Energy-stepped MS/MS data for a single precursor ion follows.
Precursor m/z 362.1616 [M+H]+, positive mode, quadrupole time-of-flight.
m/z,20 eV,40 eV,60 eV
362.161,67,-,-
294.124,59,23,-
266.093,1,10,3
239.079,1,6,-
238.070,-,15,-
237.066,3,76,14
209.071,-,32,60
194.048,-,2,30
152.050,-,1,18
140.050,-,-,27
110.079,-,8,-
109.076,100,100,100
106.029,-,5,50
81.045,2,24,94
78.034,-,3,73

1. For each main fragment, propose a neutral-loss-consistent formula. 294.124 C17H16N3O2+, 237.066 C14H9N2O2+, 209.071 C13H9N2O+, 109.076 C6H9N2+, 81.045 C4H5N2+, 78.034 C5H4N+
2. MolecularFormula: C20H19N5O2
3. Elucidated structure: Cc1noc2nc(-c3ccccc3)cc(C(=O)NCCCn3cccn3)c12
